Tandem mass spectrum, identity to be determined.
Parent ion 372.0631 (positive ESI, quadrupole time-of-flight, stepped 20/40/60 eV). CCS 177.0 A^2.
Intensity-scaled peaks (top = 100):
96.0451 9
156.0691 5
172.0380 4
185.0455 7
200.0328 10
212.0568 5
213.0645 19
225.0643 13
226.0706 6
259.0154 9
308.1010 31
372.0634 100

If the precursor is [M+H]+, then M = 372.0631 - 1.0073 = 371.0558 Da.
10 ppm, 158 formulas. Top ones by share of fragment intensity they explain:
C10H10FN9O4S -0.6 ppm, 100%
C15H12F3N3O3S +1.8 ppm, 100%
C13H9N9O3S +2.5 ppm, 100%
Tie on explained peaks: C15H12F3N3O3S vs C13H9N9O3S. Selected C15H12F3N3O3S at +1.8 ppm, RDBE 10.
Consistent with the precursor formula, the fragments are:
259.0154 C10H6F3N2OS+, loss of C5H7NO2
213.0645 C10H8F3N2+, loss of C5H5NO3S
Match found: C15H12F3N3O3S / Cc1cc(CS(=O)(=O)c2nccn2-c2ccc(C(F)(F)F)cc2)no1
